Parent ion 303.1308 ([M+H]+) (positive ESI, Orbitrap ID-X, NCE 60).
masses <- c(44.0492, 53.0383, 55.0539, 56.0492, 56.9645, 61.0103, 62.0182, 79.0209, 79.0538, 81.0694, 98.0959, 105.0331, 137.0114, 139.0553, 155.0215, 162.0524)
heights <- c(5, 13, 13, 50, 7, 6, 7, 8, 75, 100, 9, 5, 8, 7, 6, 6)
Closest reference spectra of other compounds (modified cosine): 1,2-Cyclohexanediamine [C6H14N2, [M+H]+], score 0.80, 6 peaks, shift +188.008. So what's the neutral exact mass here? 302.1242. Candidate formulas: C10H24FN2O3PS (+2.0 ppm), C14H17F3N2O2 (-2.3 ppm), C9H23N2O7P (-2.5 ppm), C16H21ClF2O (-4.6 ppm); 18 CHNOPSFCl formulas within 5 ppm. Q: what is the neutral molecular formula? C14H17F3N2O2. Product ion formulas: 81.0694 C6H9+; 79.0538 C6H7+; 56.0492 C3H6N+; 55.0539 C4H7+; 53.0383 C4H5+. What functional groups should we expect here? alcohol; urea; benzene ring; trifluoromethyl. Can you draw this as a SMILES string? O=C(NCCC(O)C1CC1)Nc1cccc(C(F)(F)F)c1.
